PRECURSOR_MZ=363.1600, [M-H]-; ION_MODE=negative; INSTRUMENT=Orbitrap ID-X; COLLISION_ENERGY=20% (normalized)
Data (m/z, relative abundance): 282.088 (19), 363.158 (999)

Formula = C23H24O4
Np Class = Polyketides / Phloroglucinols / Acyl phloroglucinols
Name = Clusiacyclol A
Smiles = CC12CCC3C1C(c1c(cc(O)c(C(=O)c4ccccc4)c1O)O2)C3(C)C
Reported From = Clusia multiflora
